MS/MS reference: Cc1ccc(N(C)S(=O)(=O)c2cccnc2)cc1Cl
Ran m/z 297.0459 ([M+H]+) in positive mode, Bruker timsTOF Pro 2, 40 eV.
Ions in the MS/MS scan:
Major at m/z 155.050	154.042 [C8H9ClN+]	79.042 [C5H5N+].
Moderate at m/z 144.012 [C5H6NO2S+]	120.081 [C8H10N+]	96.045.
Minor at m/z 140.027 [C7H7ClN+]	119.073 [C8H9N+]	118.066 [C8H8N+]	91.054 [C7H7+].
